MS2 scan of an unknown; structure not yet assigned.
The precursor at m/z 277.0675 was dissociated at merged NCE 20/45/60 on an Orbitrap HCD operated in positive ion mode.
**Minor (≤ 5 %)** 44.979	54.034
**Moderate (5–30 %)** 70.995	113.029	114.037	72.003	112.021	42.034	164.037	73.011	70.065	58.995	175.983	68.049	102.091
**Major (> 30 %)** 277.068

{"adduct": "[M+H]+", "formula": "C10H16N2O3S2", "smiles": "s1c(C)nc(C)c1S(=O)(=O)N1CCC(OC)C1"}
